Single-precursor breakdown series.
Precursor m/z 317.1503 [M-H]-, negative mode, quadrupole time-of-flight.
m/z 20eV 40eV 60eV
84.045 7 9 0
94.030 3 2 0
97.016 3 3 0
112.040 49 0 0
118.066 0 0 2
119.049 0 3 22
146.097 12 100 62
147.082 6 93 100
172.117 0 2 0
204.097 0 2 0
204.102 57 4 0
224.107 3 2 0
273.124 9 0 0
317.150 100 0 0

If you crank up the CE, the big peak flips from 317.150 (C17H21N2O4-) to 147.082 (C10H11O-).
{"formula": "C17H22N2O4", "smiles": "c12ccc(OCC(=O)NC3(C(N)=O)CC(O)C3)cc1CCCC2"}
